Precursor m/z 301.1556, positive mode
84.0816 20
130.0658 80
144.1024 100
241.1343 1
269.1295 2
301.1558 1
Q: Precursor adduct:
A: [M+H]+
Q: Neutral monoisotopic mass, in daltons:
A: 300.1474
Q: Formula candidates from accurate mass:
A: C17H20N2O3 (+3.1 ppm), C14H24ClF3O (+5.2 ppm), C10H25FN4OS2 (+9.8 ppm); 32 CHNOPSFCl formulas within 10 ppm
Q: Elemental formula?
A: C17H20N2O3
Q: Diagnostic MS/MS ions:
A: 130.0658 = indolylmethyl (quinolinium)
Q: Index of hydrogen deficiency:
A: 9
Q: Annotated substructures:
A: ester; amide; methoxy; benzene ring; indole
Q: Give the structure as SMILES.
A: COC(=O)C(C)N(C(=O)Cc1c[nH]c2ccccc12)C1CC1
Q: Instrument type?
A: Bruker timsTOF Pro 2
Q: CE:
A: 20 eV
Q: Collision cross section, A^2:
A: 171.4
